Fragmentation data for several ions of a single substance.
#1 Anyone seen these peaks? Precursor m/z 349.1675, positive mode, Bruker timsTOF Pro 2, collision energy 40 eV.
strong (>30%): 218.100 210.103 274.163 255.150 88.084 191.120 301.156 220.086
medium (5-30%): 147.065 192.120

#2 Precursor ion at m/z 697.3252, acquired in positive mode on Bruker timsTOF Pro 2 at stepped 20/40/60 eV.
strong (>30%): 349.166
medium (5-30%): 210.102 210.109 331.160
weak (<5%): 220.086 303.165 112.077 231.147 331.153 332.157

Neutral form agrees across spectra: 348.1602 from 349.1675 as [M+H]+, 348.1590 from 697.3252 as [2M+H]+.
1. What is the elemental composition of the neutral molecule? C20H20N4O2
2. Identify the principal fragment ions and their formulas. from the [M+H]+ precursor, 191.120 C11H15N2O+
3. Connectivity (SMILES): O=C1CCCCC(C(=O)Nc2ccccc2-c2nc3ccccc3[nH]2)N1
